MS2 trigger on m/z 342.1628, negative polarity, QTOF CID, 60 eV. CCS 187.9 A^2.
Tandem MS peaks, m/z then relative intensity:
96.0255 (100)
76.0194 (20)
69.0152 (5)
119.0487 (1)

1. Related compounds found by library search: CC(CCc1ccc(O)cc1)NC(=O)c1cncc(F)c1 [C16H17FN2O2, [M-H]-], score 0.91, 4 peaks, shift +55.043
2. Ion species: [M-H]-
3. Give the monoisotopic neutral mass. 343.1696
4. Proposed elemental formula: C19H22FN3O2
5. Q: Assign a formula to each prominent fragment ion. 96.0255 C5H3FN-; 76.0194 C5H2N-
6. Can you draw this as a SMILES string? O=C(NC1CN(Cc2ccccc2)CCC1CO)c1cncc(F)c1
